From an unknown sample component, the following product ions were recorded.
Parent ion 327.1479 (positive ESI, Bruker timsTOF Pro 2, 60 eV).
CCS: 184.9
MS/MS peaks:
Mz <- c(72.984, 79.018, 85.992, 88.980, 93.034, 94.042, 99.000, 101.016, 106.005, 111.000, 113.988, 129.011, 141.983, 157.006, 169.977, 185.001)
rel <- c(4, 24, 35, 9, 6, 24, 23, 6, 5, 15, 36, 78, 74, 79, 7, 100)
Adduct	[M+H]+
Formula	C16H23ClN2O3
Smiles	COc1cc(C(=O)N2CCCNCC2)cc(Cl)c1OC(C)C
